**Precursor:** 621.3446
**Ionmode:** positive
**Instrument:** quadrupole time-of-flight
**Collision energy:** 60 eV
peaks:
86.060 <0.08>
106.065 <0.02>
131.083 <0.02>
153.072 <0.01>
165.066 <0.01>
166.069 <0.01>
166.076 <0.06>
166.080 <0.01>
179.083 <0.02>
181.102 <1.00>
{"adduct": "[2M+H]+", "formula": "C19H22N2O2", "fragments": "181.102 C14H13+; 166.076 C13H10+; 86.060 C4H8NO+", "groups": "amide; secondary amine; benzene ring; morpholine", "smiles": "CC(NC(=O)C1COCCN1)c1ccc(-c2ccccc2)cc1"}
